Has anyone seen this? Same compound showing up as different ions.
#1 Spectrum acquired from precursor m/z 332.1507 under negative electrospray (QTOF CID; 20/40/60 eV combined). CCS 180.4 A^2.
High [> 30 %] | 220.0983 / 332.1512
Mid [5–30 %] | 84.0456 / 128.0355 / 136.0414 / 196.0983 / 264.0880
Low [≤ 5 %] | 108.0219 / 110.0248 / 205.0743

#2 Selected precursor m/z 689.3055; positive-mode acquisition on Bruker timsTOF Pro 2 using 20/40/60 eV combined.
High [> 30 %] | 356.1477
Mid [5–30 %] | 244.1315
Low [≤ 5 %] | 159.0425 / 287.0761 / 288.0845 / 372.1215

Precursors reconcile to 333.1580 from 332.1507 as [M-H]-; 333.1581 from 689.3055 as [2M+Na]+.
- State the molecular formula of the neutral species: C18H23NO5
- Fragmentation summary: from the [M-H]- precursor, 264.0880 C13H14NO5-; 220.0983 C12H14NO3-; 128.0355 C5H6NO3-; 108.0219 C6H4O2-; 84.0456 C4H6NO-
- Top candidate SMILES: COc1cccc(CNC(=O)C2CC2C(=O)O)c1OC1CCCC1
- Which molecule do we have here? 2-({[2-(cyclopentyloxy)-3-methoxyphenyl]methyl}carbamoyl)cyclopropane-1-carboxylic acid
